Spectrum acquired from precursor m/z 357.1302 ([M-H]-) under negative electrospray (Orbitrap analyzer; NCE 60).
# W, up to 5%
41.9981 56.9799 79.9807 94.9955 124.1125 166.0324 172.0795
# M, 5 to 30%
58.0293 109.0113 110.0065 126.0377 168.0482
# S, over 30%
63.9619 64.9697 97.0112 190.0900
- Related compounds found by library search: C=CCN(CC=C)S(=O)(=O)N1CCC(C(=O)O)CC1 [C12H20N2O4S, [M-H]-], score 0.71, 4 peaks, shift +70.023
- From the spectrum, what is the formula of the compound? C16H26N2O3S2
- Which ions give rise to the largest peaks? 97.0112 C5H5S-; 64.9697 HO2S-; 63.9619 O2S-
- Precursor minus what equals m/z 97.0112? C11H20N2O3S
- Deduced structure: CC(=O)NCCc1ccc(S(=O)(=O)NC2CCCCCCC2)s1
